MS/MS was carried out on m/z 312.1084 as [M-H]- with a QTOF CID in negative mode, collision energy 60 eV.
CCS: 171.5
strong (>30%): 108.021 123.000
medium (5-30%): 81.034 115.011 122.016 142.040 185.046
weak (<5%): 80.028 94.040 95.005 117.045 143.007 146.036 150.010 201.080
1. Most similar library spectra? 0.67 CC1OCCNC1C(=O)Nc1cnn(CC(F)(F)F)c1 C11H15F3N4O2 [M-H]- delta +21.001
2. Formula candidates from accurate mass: C14H19NO7 (-1.5 ppm), C13H14F3N5O (+2.0 ppm), C12H18F3NO5 (+6.3 ppm); 37 CHNOPSFCl formulas within 10 ppm
3. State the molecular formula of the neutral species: C13H14F3N5O
4. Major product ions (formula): 185.046 C9H5N4O-; 146.036 C7H4N3O-; 122.016 C5HFN3-; 108.021 C4H2N3O-
5. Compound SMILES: CN(C)c1ncccc1C(=O)Nc1cnn(CC(F)(F)F)c1
